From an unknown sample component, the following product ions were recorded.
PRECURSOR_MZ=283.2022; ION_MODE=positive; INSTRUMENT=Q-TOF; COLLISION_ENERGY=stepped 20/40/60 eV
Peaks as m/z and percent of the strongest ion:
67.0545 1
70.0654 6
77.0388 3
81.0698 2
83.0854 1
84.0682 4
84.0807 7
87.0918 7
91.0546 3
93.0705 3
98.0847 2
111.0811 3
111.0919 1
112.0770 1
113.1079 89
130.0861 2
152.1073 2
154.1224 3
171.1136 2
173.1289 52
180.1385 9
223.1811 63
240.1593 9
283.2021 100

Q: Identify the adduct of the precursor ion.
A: [M+H]+
Q: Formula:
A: C15H26N2O3
Q: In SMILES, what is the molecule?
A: CC(CC(=O)O)N1CCN(C(=O)CCC2CCC2)CC1
Q: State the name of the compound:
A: 3-[4-(3-cyclobutylpropanoyl)piperazin-1-yl]butanoic acid
